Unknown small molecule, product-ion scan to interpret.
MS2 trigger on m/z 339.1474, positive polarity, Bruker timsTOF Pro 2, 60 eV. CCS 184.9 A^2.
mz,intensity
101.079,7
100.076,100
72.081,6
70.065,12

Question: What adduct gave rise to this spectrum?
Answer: [M+H]+
Question: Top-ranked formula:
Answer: C17H23ClN2O3
Question: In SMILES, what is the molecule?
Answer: O=C(CN1CCOCC1)Nc1cc(Cl)ccc1OCC1CCC1
